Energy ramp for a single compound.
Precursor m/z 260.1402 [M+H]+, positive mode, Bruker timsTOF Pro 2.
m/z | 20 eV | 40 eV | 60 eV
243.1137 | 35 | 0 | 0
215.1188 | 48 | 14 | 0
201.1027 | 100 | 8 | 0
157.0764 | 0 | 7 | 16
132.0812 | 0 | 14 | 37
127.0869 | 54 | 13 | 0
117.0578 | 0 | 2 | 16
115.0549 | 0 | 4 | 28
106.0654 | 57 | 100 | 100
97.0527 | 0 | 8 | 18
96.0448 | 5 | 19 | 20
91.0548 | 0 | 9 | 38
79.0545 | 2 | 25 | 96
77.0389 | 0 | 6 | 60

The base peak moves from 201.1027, C12H13N2O+, at the lowest energy to 106.0654, C7H8N+, at the highest.
Fragments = 243.1137 C14H15N2O2+; 215.1188 C13H15N2O+; 201.1027 C12H13N2O+; 157.0764 C10H9N2+; 132.0812 C9H10N+; 127.0869 C6H11N2O+; 117.0578 C8H7N+; 106.0654 C7H8N+
Formula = C14H17N3O2
Smiles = Cc1cc(CN(C)C(=O)C(N)c2ccccc2)no1
